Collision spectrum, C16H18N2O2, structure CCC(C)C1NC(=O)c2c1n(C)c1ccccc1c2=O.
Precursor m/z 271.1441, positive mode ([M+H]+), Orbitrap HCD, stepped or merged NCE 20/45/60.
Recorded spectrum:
Strong, 30-100%: 199.050 [C11H7N2O2+],214.074 [C12H10N2O2+],271.144 [C16H19N2O2+]
Medium, 5-30%: 159.068 [C10H9NO+],185.071 [C11H9N2O+],215.082 [C12H11N2O2+]
